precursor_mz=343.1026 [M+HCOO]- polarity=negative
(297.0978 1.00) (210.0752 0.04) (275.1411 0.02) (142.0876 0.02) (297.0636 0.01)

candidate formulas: C8H19FN6OS2 (-0.6 ppm), C13H13F3N4O (+0.8 ppm), C14H18O7 (-2.9 ppm), C10H23ClN4S2 (-2.9 ppm), C16H12F2N4 (+4.7 ppm); 19 CHNOPSFCl formulas within 5 ppm
formula: C13H13F3N4O
precursor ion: C14H14F3N4O3-
instrument: Orbitrap ID-X
collision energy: NCE 15%
